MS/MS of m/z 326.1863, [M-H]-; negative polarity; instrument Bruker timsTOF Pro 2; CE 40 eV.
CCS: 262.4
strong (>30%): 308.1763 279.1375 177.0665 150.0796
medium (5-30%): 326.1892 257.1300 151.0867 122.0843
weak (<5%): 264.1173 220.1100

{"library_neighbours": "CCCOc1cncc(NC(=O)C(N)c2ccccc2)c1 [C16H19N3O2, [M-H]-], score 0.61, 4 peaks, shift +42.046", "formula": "C19H25N3O2", "groups": "amide; benzene ring; pyrimidine", "smiles": "C(c1cccc(C)c1)N(CC)C(=O)c1c(C)nc(C(C)C)[nH]c1=O"}
